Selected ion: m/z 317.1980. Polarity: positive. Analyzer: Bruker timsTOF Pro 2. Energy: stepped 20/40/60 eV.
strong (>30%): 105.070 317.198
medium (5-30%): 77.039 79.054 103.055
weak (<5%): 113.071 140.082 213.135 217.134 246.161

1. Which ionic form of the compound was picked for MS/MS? [M+H]+
2. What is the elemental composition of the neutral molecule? C17H24N4O2
3. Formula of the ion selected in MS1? C17H25N4O2+
4. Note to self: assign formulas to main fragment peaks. 217.134 C13H17N2O+, 105.070 C8H9+, 103.055 C8H7+, 79.054 C6H7+, 77.039 C6H5+
5. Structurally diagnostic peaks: 77.039 = phenyl
6. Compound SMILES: C1(NC(=O)N2CC(=O)N(C)C2)CCN(Cc2ccc(C)cc2)C1
